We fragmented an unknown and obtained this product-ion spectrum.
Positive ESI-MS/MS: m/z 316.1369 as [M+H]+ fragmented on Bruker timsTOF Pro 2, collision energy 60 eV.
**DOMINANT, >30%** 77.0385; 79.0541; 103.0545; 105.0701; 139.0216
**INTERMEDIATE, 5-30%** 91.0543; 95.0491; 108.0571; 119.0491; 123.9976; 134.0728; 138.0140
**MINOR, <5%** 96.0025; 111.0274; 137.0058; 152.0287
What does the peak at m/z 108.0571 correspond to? C7H8O+
Precursor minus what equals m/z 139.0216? C11H15NO
Are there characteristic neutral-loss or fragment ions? 91.0543 = benzyl/tropylium; 77.0385 = phenyl
Give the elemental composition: C18H21NO2S
Sum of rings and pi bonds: 9
Which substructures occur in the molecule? amide; methoxy; thioether; benzene ring
Predicted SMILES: COc1ccc(SC(C)C(=O)NC(C)c2ccccc2)cc1
Identify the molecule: 2-[(4-methoxyphenyl)sulfanyl]-N-(1-phenylethyl)propanamide
